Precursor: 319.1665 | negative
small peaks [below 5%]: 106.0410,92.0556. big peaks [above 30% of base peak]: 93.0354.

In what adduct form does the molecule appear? [M-H]-
Formulas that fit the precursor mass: C17H24N2O4 (+0.5 ppm), C17H25ClN4 (-9.4 ppm), C20H26ClF (+9.6 ppm); 26 CHNOPSFCl formulas within 10 ppm
Which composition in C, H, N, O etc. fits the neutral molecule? C17H24N2O4
Assigned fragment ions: 93.0354 C6H5O-
Assigned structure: CN(CC(=O)O)C1CCCN(C(=O)COc2ccccc2)CC1
MS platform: Bruker timsTOF Pro 2
Which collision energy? 60 eV
CCS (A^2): 177.1
